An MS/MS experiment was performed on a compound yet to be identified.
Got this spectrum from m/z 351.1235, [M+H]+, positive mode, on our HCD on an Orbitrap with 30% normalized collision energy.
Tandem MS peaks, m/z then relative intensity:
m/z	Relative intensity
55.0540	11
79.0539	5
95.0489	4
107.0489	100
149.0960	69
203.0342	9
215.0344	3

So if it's [M+H]+, the molecule itself is 351.1235 - 1.0073 = 350.1162 Da.
Formula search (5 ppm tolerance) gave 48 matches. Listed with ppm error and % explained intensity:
C14H18N6O3S +0.3 ppm, 100%
C16H21F3O3S -0.4 ppm, 100%
C18H19FO6 -1.0 ppm, 100%
C21H18O5 +2.3 ppm, 100%
Equal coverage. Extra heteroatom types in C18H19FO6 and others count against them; C21H18O5 stands (+2.3 ppm, RDBE 13).
Peak-by-peak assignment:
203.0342 C11H7O4+, loss of C10H12O
149.0960 C10H13O+, loss of C11H6O4
107.0489 C7H7O+, loss of C14H12O4
79.0539 C6H7+, loss of C15H12O5
55.0540 C4H7+, loss of C17H12O5
What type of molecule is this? Furanocoumarins
Identity: 5-(4-Phenoxybutoxy)psoralen, C21H18O5, structure C(CCOc1c2ccoc2cc2oc(=O)ccc12)COc1ccccc1.
